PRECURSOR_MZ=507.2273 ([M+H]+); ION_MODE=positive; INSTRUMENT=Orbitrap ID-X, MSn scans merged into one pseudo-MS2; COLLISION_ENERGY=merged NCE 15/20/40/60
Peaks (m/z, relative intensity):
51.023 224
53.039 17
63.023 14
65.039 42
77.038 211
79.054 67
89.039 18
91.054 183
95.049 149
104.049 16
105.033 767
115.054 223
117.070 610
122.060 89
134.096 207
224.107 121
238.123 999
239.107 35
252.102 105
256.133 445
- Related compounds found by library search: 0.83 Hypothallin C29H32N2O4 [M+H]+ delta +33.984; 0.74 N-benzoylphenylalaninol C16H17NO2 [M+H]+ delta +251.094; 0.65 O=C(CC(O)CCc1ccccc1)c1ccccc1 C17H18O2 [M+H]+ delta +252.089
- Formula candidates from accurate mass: C32H30N2O4 (-1.1 ppm), C17H31F5N8O2S (-2.1 ppm), C18H35N8O5PS (+2.3 ppm), C35H29F3 (-4.2 ppm); 155 CHNOPSFCl formulas within 5 ppm
- What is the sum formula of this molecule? C32H30N2O4
- What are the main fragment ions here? 256.133 C16H18NO2+, 238.123 C16H16NO+, 117.070 C9H9+, 115.054 C9H7+, 105.033 C7H5O+
- What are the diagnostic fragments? 105.033 = benzoyl, 91.054 = benzyl/tropylium, 77.038 = phenyl
- Structural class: Organic acids and derivatives > Carboxylic acids and derivatives
- Moieties: ester; amide; benzene ring
- Output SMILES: O=C(NC(COC(=O)C(Cc1ccccc1)NC(=O)c1ccccc1)Cc1ccccc1)c1ccccc1
- Name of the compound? Asperphenamate
- Which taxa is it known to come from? Penicillium spathulatum, Begonia nantoensis and 3 more
